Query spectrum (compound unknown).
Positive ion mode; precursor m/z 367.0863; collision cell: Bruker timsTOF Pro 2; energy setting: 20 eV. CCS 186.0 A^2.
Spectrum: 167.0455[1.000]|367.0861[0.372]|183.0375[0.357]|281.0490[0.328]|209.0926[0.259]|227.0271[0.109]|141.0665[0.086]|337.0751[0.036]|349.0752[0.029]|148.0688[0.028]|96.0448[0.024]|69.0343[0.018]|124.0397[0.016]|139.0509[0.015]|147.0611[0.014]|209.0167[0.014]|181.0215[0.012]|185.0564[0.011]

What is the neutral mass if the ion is [M+H]+? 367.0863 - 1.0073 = 366.0790 Da.
Elemental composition C17H16ClFN2O4 (+2.1 ppm, RDBE 10), picked from 150 formulas within 10 ppm.
Here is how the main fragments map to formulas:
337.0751 C16H15ClFN2O3+, loss of formaldehyde (CH2O)
281.0490 C13H11ClFN2O2+, loss of C4H6O2
227.0271 C11H9ClFO2+, loss of C6H8N2O2
209.0926 C10H13N2O3+, loss of C7H4ClFO
183.0375 C10H9ClF+, loss of C7H8N2O4
167.0455 C7H7N2O3+, loss of C10H10ClFO
Portions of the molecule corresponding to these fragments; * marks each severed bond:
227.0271 *C(=O)C1CCOC1c1ccc(Cl)c(F)c1
209.0926 *CCC(*)C(=O)N1CC2C(=O)NC(=O)C2C1
167.0455 *C(=O)N1CC2C(=O)NC(=O)C2C1
ID: O=C1NC(=O)C2CN(C(=O)C3CCOC3c3ccc(Cl)c(F)c3)CC12  FORMULA: C17H16ClFN2O4
